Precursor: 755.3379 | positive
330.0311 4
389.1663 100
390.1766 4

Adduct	[2M+Na]+
Formula	C19H24F2N2O3
Instrument	Bruker timsTOF Pro 2
Collision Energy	60 eV
Ccs	262.0
